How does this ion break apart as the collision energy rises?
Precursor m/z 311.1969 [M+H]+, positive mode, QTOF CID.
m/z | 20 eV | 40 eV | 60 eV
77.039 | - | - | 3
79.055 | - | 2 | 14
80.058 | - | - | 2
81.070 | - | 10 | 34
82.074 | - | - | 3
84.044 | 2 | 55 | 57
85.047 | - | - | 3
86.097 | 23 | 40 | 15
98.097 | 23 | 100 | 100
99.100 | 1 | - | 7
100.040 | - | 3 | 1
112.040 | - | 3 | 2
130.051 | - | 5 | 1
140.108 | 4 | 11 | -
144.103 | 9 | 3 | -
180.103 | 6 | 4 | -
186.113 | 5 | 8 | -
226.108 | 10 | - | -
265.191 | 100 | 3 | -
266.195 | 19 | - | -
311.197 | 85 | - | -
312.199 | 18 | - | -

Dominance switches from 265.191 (C15H25N2O2+) to 98.097 (C6H12N+) across the collision energy range.
1. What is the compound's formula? C16H26N2O4
2. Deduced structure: CC(C)CN1CC(C(=O)NC2(C(=O)O)CCCCC2)CC1=O
